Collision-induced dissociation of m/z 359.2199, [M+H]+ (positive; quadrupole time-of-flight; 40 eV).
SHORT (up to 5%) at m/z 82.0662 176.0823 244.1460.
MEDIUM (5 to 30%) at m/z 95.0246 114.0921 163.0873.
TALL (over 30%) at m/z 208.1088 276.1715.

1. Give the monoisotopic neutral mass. 358.2117
2. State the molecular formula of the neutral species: C18H26N6O2
3. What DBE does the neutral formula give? 9
4. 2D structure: COC1CC(Cn2ccc(N)n2)N(C(=O)c2ccn(C3CCCC3)n2)C1
